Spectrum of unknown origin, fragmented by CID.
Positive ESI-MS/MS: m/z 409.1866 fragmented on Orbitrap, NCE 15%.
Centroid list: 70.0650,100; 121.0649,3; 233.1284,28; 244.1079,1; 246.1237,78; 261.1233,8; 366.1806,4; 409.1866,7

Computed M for [M+H]+: 409.1866 - 1.0073 = 408.1793
Candidates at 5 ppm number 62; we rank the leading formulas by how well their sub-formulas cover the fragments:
C12H22F2N10O4 -0.1 ppm, 100%
C17H25ClN8O2 +1.0 ppm, 100%
C22H24N4O4 -1.1 ppm, 100%
Rather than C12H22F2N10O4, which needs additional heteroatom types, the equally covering C22H24N4O4 is selected (-1.1 ppm, RDBE 13).
Going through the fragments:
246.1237 C13H16N3O2+, loss of C9H9NO2
233.1284 C13H17N2O2+, loss of C9H8N2O2
70.0650 C4H8N+, loss of C18H17N3O4; pyrrolinium (proline/pyrrolidine immonium)
Portions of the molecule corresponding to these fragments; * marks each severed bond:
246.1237 *N1CCCC1c1nc(-c2ccc(OC)cc2)no1
233.1284 *C1CCCN1C(=O)NCc1cccc(OC)c1
70.0650 *C1CCCN1*
The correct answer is 2-[3-(4-METHOXYPHENYL)-1,2,4-OXADIAZOL-5-YL]-N-[(3-METHOXYPHENYL)METHYL]PYRROLIDINE-1-CARBOXAMIDE, C22H24N4O4, SMILES C(=O)(NCc1cccc(OC)c1)N1CCCC1c1nc(-c2ccc(OC)cc2)no1.
This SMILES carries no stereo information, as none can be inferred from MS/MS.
